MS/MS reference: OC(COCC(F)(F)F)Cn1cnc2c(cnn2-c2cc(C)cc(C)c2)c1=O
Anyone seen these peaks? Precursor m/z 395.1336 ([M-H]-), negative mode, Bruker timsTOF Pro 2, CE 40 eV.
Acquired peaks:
169.074 22
169.078 77
239.093 999 C13H11N4O-
Collision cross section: 191.6
